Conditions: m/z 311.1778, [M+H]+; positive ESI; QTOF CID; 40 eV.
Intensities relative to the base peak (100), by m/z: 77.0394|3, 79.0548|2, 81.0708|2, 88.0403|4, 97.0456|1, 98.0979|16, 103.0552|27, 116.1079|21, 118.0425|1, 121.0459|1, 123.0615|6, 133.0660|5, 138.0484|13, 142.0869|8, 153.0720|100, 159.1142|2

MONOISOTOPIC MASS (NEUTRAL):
310.1693
State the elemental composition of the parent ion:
C16H24FN2O3+
What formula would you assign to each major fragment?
153.0720 C9H10FO+, 142.0869 C7H12NO2+, 138.0484 C8H7FO+, 123.0615 C8H8F+, 116.1079 C6H14NO+, 98.0979 C6H12N+
Annotation, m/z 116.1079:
C6H14NO+
What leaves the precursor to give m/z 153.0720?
C7H14N2O2
Assigned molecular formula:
C16H23FN2O3
IHD?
6
Structural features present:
alcohol; methoxy; urea; benzene ring; piperidine; aryl fluoride
Predicted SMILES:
COc1cccc(F)c1C(C)NC(=O)N1CCCC(CO)C1
